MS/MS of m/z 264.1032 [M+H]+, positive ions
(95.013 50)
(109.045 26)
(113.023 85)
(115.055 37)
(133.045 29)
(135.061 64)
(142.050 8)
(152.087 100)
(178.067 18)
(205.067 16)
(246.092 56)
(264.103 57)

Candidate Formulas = C14H14FNO3 (+0.6 ppm), C11H19Cl2N3 (+1.2 ppm), C7H14FN7OS (-2.0 ppm), C9H18ClN5S (-4.6 ppm), C12H13F4NO (+9.9 ppm); 20 CHNOPSFCl formulas within 10 ppm
Formula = C14H14FNO3
Fragments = 246.092 C14H13FNO2+, 152.087 C9H11FN+, 135.061 C9H8F+, 133.045 C9H6F+, 115.055 C9H7+, 113.023 C5H5O3+, 109.045 C7H6F+, 95.013 C5H3O2+
Smiles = OC(=O)C1(C(=O)NC2CC2c2cccc(F)c2)CC1
Name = 1-{[2-(3-fluorophenyl)cyclopropyl]carbamoyl}cyclopropane-1-carboxylic acid
Instrument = Bruker timsTOF Pro 2
Collision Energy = stepped 20/40/60 eV
Ccs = 157.7
